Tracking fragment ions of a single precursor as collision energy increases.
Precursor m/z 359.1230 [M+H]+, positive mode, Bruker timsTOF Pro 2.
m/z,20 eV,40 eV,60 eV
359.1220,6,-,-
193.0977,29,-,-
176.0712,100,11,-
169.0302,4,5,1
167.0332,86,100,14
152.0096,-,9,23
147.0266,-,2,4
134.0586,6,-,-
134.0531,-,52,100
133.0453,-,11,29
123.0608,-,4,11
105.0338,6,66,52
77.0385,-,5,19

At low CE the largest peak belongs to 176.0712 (C10H10NO2+); by high CE, 134.0531 (C9H7F+) is largest.
- Write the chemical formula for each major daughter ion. 193.0977 C10H13N2O2+, 176.0712 C10H10NO2+, 167.0332 C9H8FS+, 152.0096 C8H5FS+, 134.0531 C9H7F+, 133.0453 C9H6F+, 123.0608 C8H8F+, 105.0338 C7H5O+
- So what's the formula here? C19H19FN2O2S
- Library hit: N-(8-fluoro-3,4-dihydro-2H-1-benzothiopyran-4-yl)-3-(phenylformamido)propanamide
- Top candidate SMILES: O=C(CCNC(=O)c1ccccc1)NC1CCSc2c(F)cccc21
